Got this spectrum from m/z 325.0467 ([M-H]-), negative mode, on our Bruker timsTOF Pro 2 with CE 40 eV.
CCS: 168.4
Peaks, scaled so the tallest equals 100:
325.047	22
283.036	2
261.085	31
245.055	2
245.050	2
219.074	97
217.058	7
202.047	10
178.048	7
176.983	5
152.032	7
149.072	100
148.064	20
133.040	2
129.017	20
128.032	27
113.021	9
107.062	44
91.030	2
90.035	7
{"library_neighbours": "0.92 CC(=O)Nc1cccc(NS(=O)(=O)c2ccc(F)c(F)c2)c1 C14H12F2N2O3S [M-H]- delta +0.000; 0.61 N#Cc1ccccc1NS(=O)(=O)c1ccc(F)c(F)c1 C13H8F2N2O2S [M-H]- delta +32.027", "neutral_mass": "326.0537", "formula": "C14H12F2N2O3S", "rdbe": "9", "smiles": "CC(=O)Nc1cccc(NS(=O)(=O)c2cc(F)cc(F)c2)c1"}
